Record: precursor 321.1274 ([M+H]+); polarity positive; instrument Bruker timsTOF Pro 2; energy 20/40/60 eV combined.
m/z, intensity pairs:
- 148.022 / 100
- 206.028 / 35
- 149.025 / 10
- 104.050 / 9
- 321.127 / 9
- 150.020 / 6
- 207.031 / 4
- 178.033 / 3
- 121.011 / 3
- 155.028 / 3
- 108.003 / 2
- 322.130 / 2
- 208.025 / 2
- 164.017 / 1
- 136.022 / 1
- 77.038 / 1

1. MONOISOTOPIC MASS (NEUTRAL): 320.1195
2. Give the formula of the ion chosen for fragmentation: C16H21N2O3S+
3. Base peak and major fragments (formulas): 206.028 C10H8NO2S+, 178.033 C9H8NOS+, 148.022 C8H6NS+, 104.050 C7H6N+
4. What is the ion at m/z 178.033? C9H8NOS+
5. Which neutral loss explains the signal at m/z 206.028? C6H13NO
6. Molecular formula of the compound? C16H20N2O3S
7. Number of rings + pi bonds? 8
8. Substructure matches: amide; benzene ring; morpholine; thiazole
9. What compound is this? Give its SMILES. O1C(C)CN(C(=O)COCc2nc3ccccc3s2)CC1C
